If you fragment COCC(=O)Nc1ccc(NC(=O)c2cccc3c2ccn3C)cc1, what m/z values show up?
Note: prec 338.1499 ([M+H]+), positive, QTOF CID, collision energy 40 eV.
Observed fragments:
large, >30%:
130.066 [C9H8N+],132.082 [C9H10N+],158.061 [C10H8NO+]
medium, 5-30%:
117.058 [C8H7N+],119.062 [C7H7N2+]
small, <5%:
91.055,103.055,147.057 [C8H7N2O+]
